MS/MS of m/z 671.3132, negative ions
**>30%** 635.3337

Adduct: [M+Cl]-
Formula: C38H40N10
Precursor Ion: C38H40ClN10-
Fragments: 635.3337 C38H39N10-
Groups: tertiary amine, benzene ring, imidazole
Smiles: Cc1ccc2nc(CN(CCN(Cc3nc4ccc(C)cc4[nH]3)Cc3nc4ccc(C)cc4[nH]3)Cc3nc4ccc(C)cc4[nH]3)[nH]c2c1
Instrument: Orbitrap ID-X
Collision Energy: NCE 15
